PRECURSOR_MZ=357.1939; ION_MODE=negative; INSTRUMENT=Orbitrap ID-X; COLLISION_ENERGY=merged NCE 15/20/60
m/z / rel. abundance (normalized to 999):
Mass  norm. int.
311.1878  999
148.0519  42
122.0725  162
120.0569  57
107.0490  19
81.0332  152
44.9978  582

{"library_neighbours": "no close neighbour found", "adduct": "[M+HCOO]-", "candidate_formulas": "C15H25FN4O2 (-1.5 ppm), C18H24N4O (+2.2 ppm), C16H29N2O2P (-3.1 ppm), C17H29ClN2O (-3.7 ppm); 10 CHNOPSFCl formulas within 5 ppm", "formula": "C18H24N4O", "rdbe": "9", "smiles": "CC(C)CC(NC(=O)C1CCn2ncnc2C1)c1ccccc1"}
